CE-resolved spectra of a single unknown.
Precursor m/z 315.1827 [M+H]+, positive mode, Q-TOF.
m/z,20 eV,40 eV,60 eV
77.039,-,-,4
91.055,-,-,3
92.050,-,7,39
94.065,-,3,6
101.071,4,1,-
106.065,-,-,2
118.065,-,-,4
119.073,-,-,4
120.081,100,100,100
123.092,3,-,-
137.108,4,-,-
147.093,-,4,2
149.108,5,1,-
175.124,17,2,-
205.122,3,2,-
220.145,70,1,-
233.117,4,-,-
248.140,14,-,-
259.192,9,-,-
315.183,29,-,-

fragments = 175.124 C11H15N2+, 120.081 C8H10N+, 92.050 C6H6N+
formula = C17H22N4O2
name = 2-(1-{3-[(3-cyclopropyl-1,2,4-oxadiazol-5-yl)methoxy]azetidin-1-yl}ethyl)-4-methylpyridine
smiles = Cc1ccnc(C(C)N2CC(OCc3nc(C4CC4)no3)C2)c1
